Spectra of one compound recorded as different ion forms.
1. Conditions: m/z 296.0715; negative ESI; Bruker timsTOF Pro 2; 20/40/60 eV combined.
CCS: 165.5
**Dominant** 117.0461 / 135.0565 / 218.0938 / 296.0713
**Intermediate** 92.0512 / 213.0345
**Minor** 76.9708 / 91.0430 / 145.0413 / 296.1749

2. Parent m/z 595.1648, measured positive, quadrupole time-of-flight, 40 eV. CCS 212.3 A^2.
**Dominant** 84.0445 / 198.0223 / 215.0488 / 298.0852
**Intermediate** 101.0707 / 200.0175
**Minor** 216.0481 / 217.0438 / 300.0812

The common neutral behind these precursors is 297.0788 from 296.0715 as [M-H]-; 297.0788 from 595.1648 as [2M+H]+.
Question: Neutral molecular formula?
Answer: C12H15N3O4S
Question: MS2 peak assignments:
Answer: from the [2M+H]+ precursor, 298.0852 C12H16N3O4S+, 198.0223 C8H8NO3S+, 101.0707 C4H9N2O+, 84.0445 C4H6NO+
Question: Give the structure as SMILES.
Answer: c1ccc(C(=O)NC2CNC(=O)C2)c(NS(C)(=O)=O)c1
Question: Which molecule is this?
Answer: 2-methanesulfonamido-N-(5-oxopyrrolidin-3-yl)benzamide
